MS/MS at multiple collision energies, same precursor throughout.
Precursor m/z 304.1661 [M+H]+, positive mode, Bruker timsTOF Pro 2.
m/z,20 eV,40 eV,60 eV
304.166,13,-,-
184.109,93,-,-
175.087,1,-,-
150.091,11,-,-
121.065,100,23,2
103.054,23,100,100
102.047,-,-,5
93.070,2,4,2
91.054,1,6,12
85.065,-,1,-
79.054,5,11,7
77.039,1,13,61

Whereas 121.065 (C8H9O+) is the most intense fragment under gentle conditions, 103.054 (C8H7+) prevails under harsh ones.
Q: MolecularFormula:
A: C16H21N3O3
Q: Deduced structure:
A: OCC(NCc1noc(C2CCOCC2)n1)c1ccccc1
